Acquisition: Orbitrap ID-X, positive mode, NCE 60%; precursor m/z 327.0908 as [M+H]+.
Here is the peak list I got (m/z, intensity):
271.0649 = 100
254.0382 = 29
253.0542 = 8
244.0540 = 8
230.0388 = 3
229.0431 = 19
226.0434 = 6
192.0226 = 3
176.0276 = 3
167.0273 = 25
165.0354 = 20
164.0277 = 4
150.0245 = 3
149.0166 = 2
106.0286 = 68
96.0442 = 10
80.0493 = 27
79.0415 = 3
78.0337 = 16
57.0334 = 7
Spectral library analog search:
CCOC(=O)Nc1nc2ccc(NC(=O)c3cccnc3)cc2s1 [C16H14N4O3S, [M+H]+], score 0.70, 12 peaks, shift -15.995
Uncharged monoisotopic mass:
326.0837
Formula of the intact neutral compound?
C16H14N4O2S
Main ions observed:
271.0649 C13H11N4OS+; 254.0382 C13H8N3OS+; 165.0354 C7H7N3S+; 106.0286 C6H4NO+; 80.0493 C5H6N+
Tentative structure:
CCC(=O)Nc1nc2ccc(NC(=O)c3cccnc3)cc2s1
